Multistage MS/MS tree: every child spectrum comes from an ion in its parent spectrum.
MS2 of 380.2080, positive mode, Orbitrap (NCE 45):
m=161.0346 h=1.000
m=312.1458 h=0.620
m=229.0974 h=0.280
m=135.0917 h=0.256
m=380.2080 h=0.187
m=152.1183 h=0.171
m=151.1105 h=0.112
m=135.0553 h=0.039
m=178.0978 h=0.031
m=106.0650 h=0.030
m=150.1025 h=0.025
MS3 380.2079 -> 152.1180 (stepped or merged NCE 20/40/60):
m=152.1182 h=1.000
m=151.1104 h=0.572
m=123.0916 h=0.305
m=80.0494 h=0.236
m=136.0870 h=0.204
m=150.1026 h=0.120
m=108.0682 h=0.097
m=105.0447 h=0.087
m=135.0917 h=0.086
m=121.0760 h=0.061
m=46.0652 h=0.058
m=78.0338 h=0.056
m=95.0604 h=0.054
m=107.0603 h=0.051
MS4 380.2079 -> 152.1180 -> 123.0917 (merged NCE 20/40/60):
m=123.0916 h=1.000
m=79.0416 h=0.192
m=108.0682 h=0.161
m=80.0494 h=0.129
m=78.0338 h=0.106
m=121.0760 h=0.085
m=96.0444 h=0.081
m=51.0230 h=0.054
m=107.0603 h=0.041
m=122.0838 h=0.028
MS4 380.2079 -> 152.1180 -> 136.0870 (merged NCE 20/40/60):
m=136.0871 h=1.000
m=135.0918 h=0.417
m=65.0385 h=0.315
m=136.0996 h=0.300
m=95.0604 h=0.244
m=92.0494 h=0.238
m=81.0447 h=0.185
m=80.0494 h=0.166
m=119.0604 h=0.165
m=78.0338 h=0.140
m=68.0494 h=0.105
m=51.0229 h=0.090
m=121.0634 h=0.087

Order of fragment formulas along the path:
C21H26N5O2+ -(C13H12N2O2)-> C8H14N3+ -(CH3N)-> C7H11N2+
C21H26N5O2+ -(C13H12N2O2)-> C8H14N3+ -(CH4)-> C7H10N3+
Adduct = [M+H]+
Formula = C21H25N5O2
Smiles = CN(C)c1cc(CNC(=O)c2ccc3c(c2)[nH]c(=O)n3C2CCCC2)ccn1
Name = 1-cyclopentyl-N-{[2-(dimethylamino)pyridin-4-yl]methyl}-2-oxo-2,3-dihydro-1H-1,3-benzodiazole-5-carboxamide
